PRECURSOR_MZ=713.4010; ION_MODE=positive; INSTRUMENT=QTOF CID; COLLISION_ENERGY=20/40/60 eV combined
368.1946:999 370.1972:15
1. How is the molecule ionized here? [2M+Na]+
2. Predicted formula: C19H27N3O3
3. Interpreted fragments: 368.1946 C19H27N3NaO3+
